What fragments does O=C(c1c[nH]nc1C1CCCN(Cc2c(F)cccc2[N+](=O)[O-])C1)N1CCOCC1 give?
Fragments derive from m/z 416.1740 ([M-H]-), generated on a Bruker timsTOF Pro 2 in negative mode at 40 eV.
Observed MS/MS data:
#1 291.1448(21)
#2 263.1511(100)
#3 261.1362(4)
#4 206.0918(3)
#5 194.0940(3)
#6 194.0897(2)
#7 150.1046(6)
#8 125.0321(2)
CCS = 206.1
